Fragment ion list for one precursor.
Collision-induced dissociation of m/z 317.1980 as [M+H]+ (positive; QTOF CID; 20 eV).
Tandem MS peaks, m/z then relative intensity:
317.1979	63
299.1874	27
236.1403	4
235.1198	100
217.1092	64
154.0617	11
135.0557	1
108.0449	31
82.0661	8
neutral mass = 316.1899
precursor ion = C17H25N4O2+
formula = C17H24N4O2
rdbe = 8
groups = amide; pyrazole
name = N-(2-cyclohexyl-1,5-dimethyl-3-oxo-2,3-dihydro-1H-pyrazol-4-yl)-1-methyl-1H-pyrrole-2-carboxamide
smiles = Cc1c(NC(=O)c2cccn2C)c(=O)n(C2CCCCC2)n1C
